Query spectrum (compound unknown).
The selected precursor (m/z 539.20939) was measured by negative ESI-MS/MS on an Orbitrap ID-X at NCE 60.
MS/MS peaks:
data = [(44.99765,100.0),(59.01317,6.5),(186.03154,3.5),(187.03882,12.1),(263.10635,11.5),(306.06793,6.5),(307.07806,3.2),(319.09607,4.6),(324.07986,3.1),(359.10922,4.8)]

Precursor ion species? [M+HCOO]-
State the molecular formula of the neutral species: C26H32F2O7
Chemotaxonomic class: Steroids and steroid derivatives / Pregnane steroids
Structure, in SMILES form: CC(=O)OCC(=O)C12OC(C)(C)OC1CC1C3CC(F)C4=CC(=O)C=CC4(C)C3(F)C(O)CC12C
Molecule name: fluocinonide
